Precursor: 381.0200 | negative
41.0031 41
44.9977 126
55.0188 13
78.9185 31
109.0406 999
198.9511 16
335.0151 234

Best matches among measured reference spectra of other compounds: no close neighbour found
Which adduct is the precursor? [M+HCOO]-
Chemical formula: C13H13BrN4O2
Annotate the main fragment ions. 335.0151 C13H12BrN4O2-; 109.0406 C5H5N2O-; 78.9185 Br-; 41.0031 C2HO-
Identify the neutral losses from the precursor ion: CH2O2 (formic acid from the adduct) to 335.0151
Structural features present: amide, pyridine, aryl bromide
Enter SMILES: Cc1ccc(=O)n(CCNC(=O)c2cncc(Br)c2)n1
Instrument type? Orbitrap ID-X, MSn scans merged into one pseudo-MS2
CE: merged NCE 15/20/40/60
